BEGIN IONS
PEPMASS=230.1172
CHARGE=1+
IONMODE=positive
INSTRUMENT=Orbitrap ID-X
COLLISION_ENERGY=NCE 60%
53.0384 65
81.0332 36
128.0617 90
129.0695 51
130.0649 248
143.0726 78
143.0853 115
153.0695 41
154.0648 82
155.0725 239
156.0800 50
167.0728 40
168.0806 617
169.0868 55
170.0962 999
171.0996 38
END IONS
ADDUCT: [M+H]+
NEUTRAL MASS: 229.1103
PRECURSOR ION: C14H16NO2+
FRAGMENTS: 170.0962 C12H12N+; 168.0806 C12H10N+; 155.0725 C11H9N+; 154.0648 C11H8N+; 143.0853 C11H11+; 143.0726 C10H9N+; 130.0649 C9H8N+; 128.0617 C10H8+
NEUTRAL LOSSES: C2H4O2 (acetic acid) to 170.0962
DIAGNOSTIC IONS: 130.0649 = indolylmethyl (quinolinium)
FORMULA: C14H15NO2
RDBE: 8
GROUPS: carboxylic acid; benzene ring; indole
SMILES: O=C(O)CC1CCCc2c1[nH]c1ccccc21
